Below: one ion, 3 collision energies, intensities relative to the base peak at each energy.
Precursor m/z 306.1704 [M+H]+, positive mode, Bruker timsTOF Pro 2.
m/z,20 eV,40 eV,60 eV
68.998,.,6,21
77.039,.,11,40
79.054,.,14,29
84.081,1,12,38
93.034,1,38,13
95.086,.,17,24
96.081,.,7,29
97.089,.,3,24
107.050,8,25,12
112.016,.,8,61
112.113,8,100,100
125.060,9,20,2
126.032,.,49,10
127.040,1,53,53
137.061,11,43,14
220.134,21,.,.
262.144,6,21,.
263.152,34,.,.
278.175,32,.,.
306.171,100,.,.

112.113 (C7H14N+) becomes the base peak at high energy, while 306.171 (C17H24NO4+) holds that role at low energy.
1. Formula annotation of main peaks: 278.175 C16H24NO3+, 263.152 C15H21NO3+, 262.144 C15H20NO3+, 220.134 C13H18NO2+, 127.040 C6H7O3+, 112.113 C7H14N+, 107.050 C7H7O+, 97.089 C6H11N+
2. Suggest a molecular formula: C17H23NO4
3. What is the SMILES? C1CN(C(=O)c2cc(=O)c(OC)co2)C(CC=C)C(C)(C)C1
4. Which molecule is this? 2-[3,3-dimethyl-2-(prop-2-en-1-yl)piperidine-1-carbonyl]-5-methoxy-4H-pyran-4-one
